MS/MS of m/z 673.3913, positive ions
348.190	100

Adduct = [2M+Na]+
Neutral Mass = 325.2002
Formula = C16H27N3O4
Fragments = 348.190 C16H27N3NaO4+
Instrument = Bruker timsTOF Pro 2
Collision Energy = 20/40/60 eV combined
Ccs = 256.6
